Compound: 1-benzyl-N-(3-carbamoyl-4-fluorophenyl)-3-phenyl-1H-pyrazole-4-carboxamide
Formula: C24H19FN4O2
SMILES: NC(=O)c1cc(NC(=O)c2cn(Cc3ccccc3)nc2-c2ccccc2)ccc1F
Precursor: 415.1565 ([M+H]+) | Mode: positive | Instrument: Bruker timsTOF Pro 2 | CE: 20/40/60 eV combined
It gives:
(91.0552,100) (415.1572,57) (171.0560,36) (398.1313,17) (235.1235,15) (261.1033,5) (308.0835,5)
CCS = 192.3
